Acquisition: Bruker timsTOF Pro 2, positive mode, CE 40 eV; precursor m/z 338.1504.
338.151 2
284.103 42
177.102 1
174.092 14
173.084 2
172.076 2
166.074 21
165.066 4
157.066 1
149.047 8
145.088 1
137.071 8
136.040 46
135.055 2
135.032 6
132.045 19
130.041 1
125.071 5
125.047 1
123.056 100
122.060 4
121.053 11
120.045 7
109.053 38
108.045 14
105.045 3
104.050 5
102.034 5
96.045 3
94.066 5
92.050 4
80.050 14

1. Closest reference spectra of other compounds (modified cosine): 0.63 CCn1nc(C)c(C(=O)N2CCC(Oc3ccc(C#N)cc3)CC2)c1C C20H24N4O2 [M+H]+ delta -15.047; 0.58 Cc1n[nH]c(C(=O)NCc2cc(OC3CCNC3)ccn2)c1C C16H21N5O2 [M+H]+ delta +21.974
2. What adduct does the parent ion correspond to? [M+H]+
3. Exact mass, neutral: 337.1426
4. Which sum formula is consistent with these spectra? C19H19N3O3
5. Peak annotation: 284.103 C15H14N3O3+; 166.074 C8H10N2O2+; 136.040 C7H6NO2+; 123.056 C6H7N2O+; 109.053 C6H7NO+
6. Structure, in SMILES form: N#Cc1ccc(OCC(=O)NCc2ccnc(OCC3CC3)c2)cc1
